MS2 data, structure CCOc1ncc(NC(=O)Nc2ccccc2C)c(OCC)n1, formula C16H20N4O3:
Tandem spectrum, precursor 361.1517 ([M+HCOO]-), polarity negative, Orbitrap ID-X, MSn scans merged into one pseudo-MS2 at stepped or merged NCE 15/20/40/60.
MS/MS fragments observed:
41.9984 / 703
44.9977 / 92
81.0094 / 117
82.0173 / 78
106.0660 / 307
107.0125 / 357
124.0152 / 827
126.0308 / 603
153.0542 / 830
154.0620 / 999
182.0928 / 976
239.0572 / 287
240.0651 / 333
241.0730 / 59
269.1041 / 841
315.1453 / 577
